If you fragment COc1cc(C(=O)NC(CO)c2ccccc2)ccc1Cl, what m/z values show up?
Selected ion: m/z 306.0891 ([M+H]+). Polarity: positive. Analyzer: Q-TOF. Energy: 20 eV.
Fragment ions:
(103.055,13) <C8H7+>;(121.065,52) <C8H9O+>;(143.026,14) <C7H8ClO+>;(169.006,62) <C8H6ClO2+>;(186.032,100) <C8H9ClNO2+>
Collision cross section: 173.1
